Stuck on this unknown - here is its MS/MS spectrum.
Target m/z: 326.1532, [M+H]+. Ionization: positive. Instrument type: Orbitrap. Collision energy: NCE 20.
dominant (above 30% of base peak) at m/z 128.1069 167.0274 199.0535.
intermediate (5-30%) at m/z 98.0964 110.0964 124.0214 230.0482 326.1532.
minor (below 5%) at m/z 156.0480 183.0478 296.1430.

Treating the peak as [M+H]+ leaves a neutral of 326.1532 - 1.0073 = 325.1459 Da.
How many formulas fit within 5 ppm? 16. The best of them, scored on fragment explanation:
C15H23N3O3S -0.3 ppm, 98%
C13H17F2N7O -1.0 ppm, 67%
C9H24N7O2PS +2.9 ppm, 69%
Taking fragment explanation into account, C15H23N3O3S ranks highest (-0.3 ppm; RDBE 6).
Formulas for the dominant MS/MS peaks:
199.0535 C8H11N2O2S+, loss of C7H13NO
167.0274 C7H7N2OS+, loss of C8H17NO2
128.1069 C7H14NO+, loss of C8H10N2O2S
124.0214 C6H6NS+, loss of C9H18N2O3
98.0964 C6H12N+, loss of C9H12N2O3S
Give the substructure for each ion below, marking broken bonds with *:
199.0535 *C(=O)NCc1csc(C(C)OC)n1
167.0274 *C(=O)NCc1csc(C(*)C)n1
128.1069 *N1CCC2(CCO2)CC1
124.0214 *Cc1csc(C(*)C)n1
Candidate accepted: COC(C)c1nc(CNC(=O)N2CCC3(CCO3)CC2)cs1, C15H23N3O3S.
